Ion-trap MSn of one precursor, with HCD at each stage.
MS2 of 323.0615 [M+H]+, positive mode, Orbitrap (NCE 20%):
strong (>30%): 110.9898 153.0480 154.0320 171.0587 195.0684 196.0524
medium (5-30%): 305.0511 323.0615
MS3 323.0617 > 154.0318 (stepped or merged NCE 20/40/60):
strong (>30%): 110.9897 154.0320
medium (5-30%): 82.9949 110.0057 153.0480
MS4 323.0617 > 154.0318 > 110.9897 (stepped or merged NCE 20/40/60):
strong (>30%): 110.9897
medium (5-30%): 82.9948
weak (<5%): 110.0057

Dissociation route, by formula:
C15H16ClN2O2S+ -(C8H8ClNO)-> C7H8NOS+ -(C2H5N)-> C5H3OS+
{"formula": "C15H15ClN2O2S", "smiles": "O=C(Cc1ccc(Cl)cc1)NCCNC(=O)c1cccs1"}
